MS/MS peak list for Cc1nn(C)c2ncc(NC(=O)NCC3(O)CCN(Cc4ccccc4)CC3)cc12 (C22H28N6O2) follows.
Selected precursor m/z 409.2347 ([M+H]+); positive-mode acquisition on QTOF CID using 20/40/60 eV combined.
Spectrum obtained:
s above 30% of base peak: [91.055 391.225 409.236]
m 5-30%: [186.129 189.078 203.155 221.166 229.134 272.152]
w below 5%: [84.081 96.081 120.082 163.099 247.145 253.146 279.125]
